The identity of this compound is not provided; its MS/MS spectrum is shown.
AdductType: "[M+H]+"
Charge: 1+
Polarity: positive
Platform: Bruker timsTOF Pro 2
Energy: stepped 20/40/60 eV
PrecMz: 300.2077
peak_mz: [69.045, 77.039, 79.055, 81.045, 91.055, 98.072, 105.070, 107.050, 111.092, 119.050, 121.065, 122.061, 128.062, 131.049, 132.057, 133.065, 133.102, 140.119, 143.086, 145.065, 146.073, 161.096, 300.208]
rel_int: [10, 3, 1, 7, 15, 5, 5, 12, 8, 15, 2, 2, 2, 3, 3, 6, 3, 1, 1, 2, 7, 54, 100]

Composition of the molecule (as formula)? C18H25N3O. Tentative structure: N(Cc1cncn1C(C)C)C1CC(C)(C)Oc2ccccc21.
